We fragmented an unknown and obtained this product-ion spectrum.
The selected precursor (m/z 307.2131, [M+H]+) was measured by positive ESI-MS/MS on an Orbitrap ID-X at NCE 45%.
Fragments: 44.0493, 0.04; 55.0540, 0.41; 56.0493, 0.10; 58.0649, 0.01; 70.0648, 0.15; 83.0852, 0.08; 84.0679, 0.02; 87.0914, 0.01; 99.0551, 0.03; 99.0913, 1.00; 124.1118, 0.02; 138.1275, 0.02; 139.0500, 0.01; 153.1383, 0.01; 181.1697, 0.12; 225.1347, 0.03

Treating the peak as [M+H]+ leaves a neutral of 307.2131 - 1.0073 = 306.2058 Da.
6 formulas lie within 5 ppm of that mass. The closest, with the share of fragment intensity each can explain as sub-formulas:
C16H26N4O2 +0.8 ppm, 100%
C13H27FN4O3 -2.9 ppm, 98%
C11H27ClN8 +3.6 ppm, 96%
C14H31N2O3P -4.6 ppm, 98%
Of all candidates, C16H26N4O2 explains the product ions best (+0.8 ppm, RDBE 6).
Main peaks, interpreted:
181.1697 C11H21N2+, loss of C5H6N2O2
99.0913 C5H11N2+, loss of C11H16N2O2
70.0648 C4H8N+, loss of C12H19N3O2
56.0493 C3H6N+, loss of C13H21N3O2
55.0540 C4H7+, loss of C12H20N4O2
Candidate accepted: n1oc(C)cc1NC(=O)CN1CCN(CC2(C)CCC2)CC1, C16H26N4O2.
